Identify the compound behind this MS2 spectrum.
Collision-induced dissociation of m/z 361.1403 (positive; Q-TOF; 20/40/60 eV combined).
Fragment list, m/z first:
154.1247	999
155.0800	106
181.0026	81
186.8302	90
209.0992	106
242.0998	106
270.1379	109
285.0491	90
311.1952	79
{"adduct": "[M+H]+", "formula": "C16H22F2N2O3S", "smiles": "O=S(=O)(NC1CCCC(C(=O)N(C)C)C1)c1cc(F)c(C)cc1F", "name": "3-(2,5-difluoro-4-methylbenzenesulfonamido)-N,N-dimethylcyclohexane-1-carboxamide"}
